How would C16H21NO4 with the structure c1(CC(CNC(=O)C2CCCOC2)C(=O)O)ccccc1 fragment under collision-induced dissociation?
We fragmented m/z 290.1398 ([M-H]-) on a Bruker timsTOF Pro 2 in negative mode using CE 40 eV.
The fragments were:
[98.0614 : 280 "C5H8NO-"; 117.0695 : 23 "C9H9-"; 128.0710 : 999 "C6H10NO2-"; 149.0613 : 40 "C9H9O2-"; 178.0866 : 77 "C10H12NO2-"]
